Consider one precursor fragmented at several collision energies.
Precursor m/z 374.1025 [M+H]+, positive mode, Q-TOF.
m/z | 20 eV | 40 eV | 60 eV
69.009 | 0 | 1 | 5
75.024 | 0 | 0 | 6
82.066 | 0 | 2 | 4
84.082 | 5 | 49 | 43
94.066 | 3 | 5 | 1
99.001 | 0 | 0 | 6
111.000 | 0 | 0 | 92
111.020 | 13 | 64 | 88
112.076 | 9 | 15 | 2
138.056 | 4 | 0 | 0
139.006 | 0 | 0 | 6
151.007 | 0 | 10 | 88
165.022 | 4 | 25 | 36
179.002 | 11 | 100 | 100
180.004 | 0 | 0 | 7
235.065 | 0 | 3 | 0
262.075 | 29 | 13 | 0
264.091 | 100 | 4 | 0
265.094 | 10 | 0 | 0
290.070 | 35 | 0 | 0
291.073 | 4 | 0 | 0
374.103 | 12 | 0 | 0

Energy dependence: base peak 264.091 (C13H15ClN3O+) at low CE -> 179.002 (C8H4ClN2O+) at high CE.
{"fragments": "290.070 C14H13ClN3O2+; 264.091 C13H15ClN3O+; 262.075 C13H13ClN3O+; 179.002 C8H4ClN2O+; 165.022 C8H6ClN2+; 151.007 C7H4ClN2+; 112.076 C6H10NO+; 111.020 C4H3N2O2+", "formula": "C17H16ClN5O3", "smiles": "o1nc(-c2ccc(Cl)cc2)nc1C1CCCN(C(=O)Nc2ccon2)C1"}
